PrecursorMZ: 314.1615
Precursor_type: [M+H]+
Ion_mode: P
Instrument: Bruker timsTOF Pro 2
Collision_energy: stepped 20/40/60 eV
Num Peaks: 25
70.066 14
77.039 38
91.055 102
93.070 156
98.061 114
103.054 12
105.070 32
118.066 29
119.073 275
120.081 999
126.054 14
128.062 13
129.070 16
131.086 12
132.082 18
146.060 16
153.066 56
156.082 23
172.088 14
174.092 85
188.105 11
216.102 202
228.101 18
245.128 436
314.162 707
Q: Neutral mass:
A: 313.1539
Q: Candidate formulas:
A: C8H21ClFN9O (+0.2 ppm), C16H19N5O2 (+1.1 ppm), C12H27NO6S (-5.4 ppm), C9H24FN7S2 (+7.5 ppm), C10H24ClN5O4 (+8.1 ppm); 26 CHNOPSFCl formulas within 10 ppm
Q: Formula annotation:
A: C16H19N5O2
Q: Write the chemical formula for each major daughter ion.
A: 245.128 C14H17N2O2+, 120.081 C8H10N+, 119.073 C8H9N+
Q: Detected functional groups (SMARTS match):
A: amide; lactam; benzene ring
Q: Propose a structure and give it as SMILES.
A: O=C1CCC(C(=O)NCc2ccc(Cn3cncn3)cc2)CN1
